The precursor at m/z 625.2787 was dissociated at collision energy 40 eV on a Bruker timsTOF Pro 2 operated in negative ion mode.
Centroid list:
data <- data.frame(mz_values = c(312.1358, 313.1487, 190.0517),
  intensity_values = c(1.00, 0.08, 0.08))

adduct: [2M-H]-
fragments: 312.1358 C17H18N3O3-; 190.0517 C10H8NO3-
formula: C17H19N3O3
rdbe: 10
smiles: COC(=O)c1cccc(CNC(=O)c2[nH]nc3c2CCCC3)c1
